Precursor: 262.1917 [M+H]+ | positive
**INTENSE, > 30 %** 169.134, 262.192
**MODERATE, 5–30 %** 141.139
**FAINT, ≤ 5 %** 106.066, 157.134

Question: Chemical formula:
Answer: C15H23N3O
Question: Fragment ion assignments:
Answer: 169.134 C9H17N2O+, 141.139 C8H17N2+, 106.066 C7H8N+
Question: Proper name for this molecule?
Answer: 3-{methyl[2-(pyridin-2-yl)ethyl]amino}-1-(propan-2-yl)pyrrolidin-2-one
Question: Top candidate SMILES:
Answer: CC(C)N1CCC(N(C)CCc2ccccn2)C1=O
Question: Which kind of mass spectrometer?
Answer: Bruker timsTOF Pro 2
Question: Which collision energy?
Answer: 20 eV
Question: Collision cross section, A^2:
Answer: 159.6
